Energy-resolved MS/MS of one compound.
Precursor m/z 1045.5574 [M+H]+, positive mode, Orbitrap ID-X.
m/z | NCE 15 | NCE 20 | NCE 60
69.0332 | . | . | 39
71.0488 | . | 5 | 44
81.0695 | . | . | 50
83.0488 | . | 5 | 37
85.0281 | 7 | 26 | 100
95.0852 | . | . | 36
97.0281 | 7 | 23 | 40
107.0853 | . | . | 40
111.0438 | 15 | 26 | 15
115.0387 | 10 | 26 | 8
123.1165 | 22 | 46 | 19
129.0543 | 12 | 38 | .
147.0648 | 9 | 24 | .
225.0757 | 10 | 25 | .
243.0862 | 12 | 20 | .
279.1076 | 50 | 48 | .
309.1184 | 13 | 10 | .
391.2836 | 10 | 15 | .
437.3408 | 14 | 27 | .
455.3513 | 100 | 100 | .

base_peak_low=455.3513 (C30H47O3+); base_peak_high=85.0281 (C4H5O2+)
- Can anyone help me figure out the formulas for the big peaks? 455.3513 C30H47O3+; 437.3408 C30H45O2+; 309.1184 C12H21O9+; 279.1076 C11H19O8+; 147.0648 C6H11O4+; 129.0543 C6H9O3+; 115.0387 C5H7O3+; 111.0438 C6H7O2+
- Formula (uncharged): C52H84O21
- What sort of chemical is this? Lipids and lipid-like molecules / Prenol lipids
- Which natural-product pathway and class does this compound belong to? Terpenoids / Triterpenoids / Dammarane and Protostane triterpenoids
- Give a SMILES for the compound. C1(C)(C)C(OC2OCC(O)C(OC3OC(CO)C(O)C(O)C3OC3OCC(O)C(O)C3O)C2OC2OC(C)C(O)C(O)C2O)CCC2(C)C1CCC1(C)C2CCC2C3C(C)(O)CC(C=C(C)C)OC34CC21CO4
- Name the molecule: Jujuboside B
